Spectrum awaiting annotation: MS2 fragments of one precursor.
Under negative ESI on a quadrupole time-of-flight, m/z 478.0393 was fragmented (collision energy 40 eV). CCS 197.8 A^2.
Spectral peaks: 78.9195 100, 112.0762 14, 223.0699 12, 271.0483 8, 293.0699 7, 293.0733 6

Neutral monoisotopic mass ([M+HCOO]-): 478.0393 - 44.9982 = 433.0411 Da
The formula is C17H16BrF4N3O (-0.4 ppm, RDBE 9).
Major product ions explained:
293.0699 C15H9F4N2-, loss of C3H8BrNO3
112.0762 C6H10NO-, loss of C12H7BrF4N2O2
78.9195 Br-, loss of C18H17F4N3O3; bromide
Assign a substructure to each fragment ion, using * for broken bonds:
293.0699 *c1cc(F)c2nc(C(F)(F)F)cc(N3CCC(*)CC3)c2c1
Hence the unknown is CC(=O)NC1CCN(c2cc(C(F)(F)F)nc3c(F)cc(Br)cc23)CC1, corresponding to C17H16BrF4N3O.
